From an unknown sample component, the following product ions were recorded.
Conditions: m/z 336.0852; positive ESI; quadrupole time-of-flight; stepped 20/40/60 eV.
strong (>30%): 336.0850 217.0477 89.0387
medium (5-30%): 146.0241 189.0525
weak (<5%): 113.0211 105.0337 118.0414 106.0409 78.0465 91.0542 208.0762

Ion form [M+H-NH3]+; neutral M computed as 336.0852 + 16.0193 = 352.1045.
Note: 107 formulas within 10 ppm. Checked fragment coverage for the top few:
C12H13FN8O4 +0.3 ppm, 100%
C17H15F3N2O3 +2.8 ppm, 100%
C15H12N8O3 +3.5 ppm, 100%
Peak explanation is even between C17H15F3N2O3 and C15H12N8O3. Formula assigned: C17H15F3N2O3 (+2.8 ppm, RDBE 10).
Product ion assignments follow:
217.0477 C10H8F3O2+, loss of C7H5NO
189.0525 C9H8F3O+, loss of C8H5NO2
146.0241 C8H4NO2+, loss of C9H9F3O
118.0414 C8H6O+, loss of C9H7F3NO2
113.0211 C3H4F3O+, loss of C14H9NO2
105.0337 C7H5O+, loss of C10H8F3NO2; benzoyl
89.0387 C7H5+, loss of C10H8F3NO3
ID: C(OCc1ccc(C(=O)Nc2ccccc2C(N)=O)cc1)C(F)(F)F  FORMULA: C17H15F3N2O3
